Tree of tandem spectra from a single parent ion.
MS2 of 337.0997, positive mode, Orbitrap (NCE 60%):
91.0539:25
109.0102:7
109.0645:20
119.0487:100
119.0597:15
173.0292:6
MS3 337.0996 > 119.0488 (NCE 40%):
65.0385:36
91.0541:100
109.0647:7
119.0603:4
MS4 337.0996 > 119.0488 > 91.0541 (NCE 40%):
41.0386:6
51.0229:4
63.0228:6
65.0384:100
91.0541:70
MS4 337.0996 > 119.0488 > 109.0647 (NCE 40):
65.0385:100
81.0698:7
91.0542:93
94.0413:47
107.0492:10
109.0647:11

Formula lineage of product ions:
C19H17N2O2S+ -(C11H10N2OS)-> C8H7O+ -(CO)-> C7H7+
Question: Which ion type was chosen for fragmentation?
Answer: [M+H]+
Question: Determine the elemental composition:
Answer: C19H16N2O2S
Question: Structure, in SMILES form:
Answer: Cc1cccc(C(=O)N2N=C(c3ccco3)CC2c2cccs2)c1
